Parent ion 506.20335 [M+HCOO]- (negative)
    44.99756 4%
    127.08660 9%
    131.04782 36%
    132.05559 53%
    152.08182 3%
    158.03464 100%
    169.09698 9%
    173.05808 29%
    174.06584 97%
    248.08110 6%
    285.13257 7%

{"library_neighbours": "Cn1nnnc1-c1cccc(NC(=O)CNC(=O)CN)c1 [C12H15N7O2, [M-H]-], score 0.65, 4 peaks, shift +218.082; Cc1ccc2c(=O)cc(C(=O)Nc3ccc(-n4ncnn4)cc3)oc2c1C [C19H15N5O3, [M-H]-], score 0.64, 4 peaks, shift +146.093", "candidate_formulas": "C11H29F5N9O3P (+0.1 ppm), C27H34Cl2FN (-0.2 ppm), C25H27N5O4 (-2.5 ppm), C19H41Cl2N3OS2 (-3.6 ppm); 82 CHNOPSFCl formulas within 5 ppm", "formula": "C25H27N5O4", "name": "N-[4-(5-{1-[2-(4-ACETAMIDOPHENYL)ACETYL]PIPERIDIN-3-YL}-1,2,4-OXADIAZOL-3-YL)PHENYL]ACETAMIDE", "smiles": "C1CCC(c2nc(-c3ccc(NC(C)=O)cc3)no2)CN1C(=O)Cc1ccc(NC(C)=O)cc1", "instrument": "Orbitrap ID-X", "collision_energy": "NCE 60"}
